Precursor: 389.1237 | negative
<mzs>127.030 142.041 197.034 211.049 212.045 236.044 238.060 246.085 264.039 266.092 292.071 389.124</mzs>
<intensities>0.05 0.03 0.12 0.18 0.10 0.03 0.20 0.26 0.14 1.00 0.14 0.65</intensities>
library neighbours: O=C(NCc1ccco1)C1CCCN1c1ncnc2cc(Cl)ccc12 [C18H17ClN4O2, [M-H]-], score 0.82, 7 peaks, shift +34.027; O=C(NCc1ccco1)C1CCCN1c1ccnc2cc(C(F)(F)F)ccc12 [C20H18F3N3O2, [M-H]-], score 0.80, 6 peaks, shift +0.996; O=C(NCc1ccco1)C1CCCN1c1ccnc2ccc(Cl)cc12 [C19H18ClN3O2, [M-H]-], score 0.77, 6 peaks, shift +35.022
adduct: [M-H]-
neutral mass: 390.1304
formula: C19H17F3N4O2
groups: amide, benzene ring, pyrrolidine, furan, pyrimidine, trifluoromethyl
smiles: C1CCC(C(=O)NCc2ccco2)N1c1nc(C(F)(F)F)nc2ccccc12
instrument: Bruker timsTOF Pro 2
collision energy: 20/40/60 eV combined
ccs: 179.7
